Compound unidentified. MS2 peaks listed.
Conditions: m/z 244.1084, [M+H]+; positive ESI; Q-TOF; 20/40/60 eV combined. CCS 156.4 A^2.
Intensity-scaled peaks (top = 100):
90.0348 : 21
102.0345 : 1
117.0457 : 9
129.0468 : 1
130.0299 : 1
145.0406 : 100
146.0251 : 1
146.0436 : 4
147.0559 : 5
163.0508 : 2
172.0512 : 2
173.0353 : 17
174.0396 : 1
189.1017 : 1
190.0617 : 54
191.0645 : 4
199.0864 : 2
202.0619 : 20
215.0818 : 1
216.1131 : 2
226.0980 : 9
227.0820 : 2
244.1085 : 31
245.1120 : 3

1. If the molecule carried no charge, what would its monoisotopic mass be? 243.1008
2. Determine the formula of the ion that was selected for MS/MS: C13H14N3O2+
3. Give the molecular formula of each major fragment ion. 226.0980 C13H12N3O+, 202.0619 C10H8N3O2+, 190.0617 C9H8N3O2+, 173.0353 C9H5N2O2+, 147.0559 C8H7N2O+, 145.0406 C8H5N2O+, 117.0457 C7H5N2+
4. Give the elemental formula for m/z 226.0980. C13H12N3O+
5. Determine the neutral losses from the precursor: H2O (water) to 226.0980
6. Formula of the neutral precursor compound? C13H13N3O2
7. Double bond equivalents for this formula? 9
8. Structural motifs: amide; benzene ring; pyrimidine
9. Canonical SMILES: C(NC(=O)c1nc2ccccc2c(=O)[nH]1)C1CC1
